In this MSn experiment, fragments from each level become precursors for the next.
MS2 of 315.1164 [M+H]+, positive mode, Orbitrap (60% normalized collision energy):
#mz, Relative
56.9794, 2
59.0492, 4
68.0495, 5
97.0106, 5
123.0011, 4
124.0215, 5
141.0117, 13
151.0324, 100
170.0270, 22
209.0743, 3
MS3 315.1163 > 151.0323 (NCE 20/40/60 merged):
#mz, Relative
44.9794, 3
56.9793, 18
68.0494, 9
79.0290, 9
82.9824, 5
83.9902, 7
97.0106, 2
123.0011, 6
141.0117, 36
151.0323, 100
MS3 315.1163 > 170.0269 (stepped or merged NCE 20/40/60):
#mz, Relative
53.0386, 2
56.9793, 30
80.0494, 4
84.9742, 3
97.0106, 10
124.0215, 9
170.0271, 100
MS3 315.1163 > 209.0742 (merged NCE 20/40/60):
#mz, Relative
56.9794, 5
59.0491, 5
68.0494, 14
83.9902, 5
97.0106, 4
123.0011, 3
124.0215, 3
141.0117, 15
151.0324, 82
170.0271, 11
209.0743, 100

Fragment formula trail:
C17H19N2O2S+ -(C10H12O2)-> C7H7N2S+
C17H19N2O2S+ -(C7H6O)-> C10H13N2OS+
Formula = C17H18N2O2S
Smiles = CC1COc2ccccc2CN1C(=O)c1csc(C2CC2)n1
